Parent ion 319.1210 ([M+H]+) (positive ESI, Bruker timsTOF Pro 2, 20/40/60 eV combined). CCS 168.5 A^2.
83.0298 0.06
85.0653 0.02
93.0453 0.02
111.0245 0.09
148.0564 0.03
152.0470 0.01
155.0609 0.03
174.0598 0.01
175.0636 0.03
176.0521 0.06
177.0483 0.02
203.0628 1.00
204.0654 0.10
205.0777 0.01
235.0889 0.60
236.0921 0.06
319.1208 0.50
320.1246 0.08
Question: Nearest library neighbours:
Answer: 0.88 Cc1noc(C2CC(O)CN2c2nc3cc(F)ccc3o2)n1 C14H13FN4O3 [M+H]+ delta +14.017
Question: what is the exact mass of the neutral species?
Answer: 318.1128
Question: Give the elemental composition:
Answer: C15H15FN4O3
Question: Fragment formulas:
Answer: 235.0889 C12H12FN2O2+; 203.0628 C11H8FN2O+; 176.0521 C10H7FNO+; 155.0609 C10H7N2+
Question: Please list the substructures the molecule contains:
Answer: methoxy; benzene ring; pyrrolidine; aryl fluoride
Question: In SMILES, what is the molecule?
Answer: COC1CC(c2nc(C)no2)N(c2nc3cc(F)ccc3o2)C1
